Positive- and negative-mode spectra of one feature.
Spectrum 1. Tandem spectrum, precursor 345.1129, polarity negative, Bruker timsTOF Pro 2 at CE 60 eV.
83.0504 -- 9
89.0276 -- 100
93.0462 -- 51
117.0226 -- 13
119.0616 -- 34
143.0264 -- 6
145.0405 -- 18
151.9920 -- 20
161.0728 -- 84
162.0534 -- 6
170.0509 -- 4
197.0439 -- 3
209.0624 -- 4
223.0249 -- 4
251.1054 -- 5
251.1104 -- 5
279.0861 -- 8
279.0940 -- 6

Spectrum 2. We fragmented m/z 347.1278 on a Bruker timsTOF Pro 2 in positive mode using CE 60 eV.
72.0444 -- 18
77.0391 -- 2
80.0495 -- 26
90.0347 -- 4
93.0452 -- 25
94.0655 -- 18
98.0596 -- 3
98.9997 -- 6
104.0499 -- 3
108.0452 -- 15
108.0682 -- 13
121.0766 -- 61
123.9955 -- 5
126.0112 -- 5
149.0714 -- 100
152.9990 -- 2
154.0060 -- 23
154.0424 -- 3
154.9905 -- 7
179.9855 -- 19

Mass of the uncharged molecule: 346.1202 from 345.1129 as [M-H]-, 346.1205 from 347.1278 as [M+H]+.
{"formula": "C17H19ClN4O2", "fragments": "from the [M-H]- precursor, 161.0728 C9H9N2O-; 151.9920 C7H3ClNO-; 119.0616 C7H7N2-; 93.0462 C5H5N2-; 89.0276 C6H3N-", "name": "N-[3-chloro-4-(dimethylcarbamoyl)phenyl]-4-ethyl-2-methylpyrimidine-5-carboxamide", "smiles": "C(C)c1nc(C)ncc1C(=O)Nc1ccc(C(=O)N(C)C)c(Cl)c1"}
